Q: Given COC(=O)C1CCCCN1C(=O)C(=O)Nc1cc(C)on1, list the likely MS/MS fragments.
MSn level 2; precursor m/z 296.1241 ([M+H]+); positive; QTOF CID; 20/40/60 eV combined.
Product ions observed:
69.0088 3 C2HN2O+
69.0450 2 C3H5N2+
69.9926 14 C2NO2+
70.0654 8 C4H8N+
82.0655 3 C5H8N+
83.0242 5 C3H3N2O+
84.0811 100 C5H10N+
98.0973 3 C6H12N+
110.0604 4 C6H8NO+
125.0352 71 C5H5N2O2+
142.0870 88 C7H12NO2+
144.1022 10 C7H14NO2+
236.1033 68 C11H14N3O3+
264.0980 10 C12H14N3O4+
Collision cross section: 168.1
